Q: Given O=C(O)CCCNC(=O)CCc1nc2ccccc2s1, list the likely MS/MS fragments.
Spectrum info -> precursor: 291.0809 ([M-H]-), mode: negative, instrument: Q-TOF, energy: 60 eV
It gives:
peak_mz	84.0453	102.0528	102.0562	123.0153	124.0222	134.0071
Intensity	0.04	0.02	0.08	0.06	0.13	1.00
label	C4H6NO-	-	C4H8NO2-	-	-	C7H4NS-
Collision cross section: 180.3
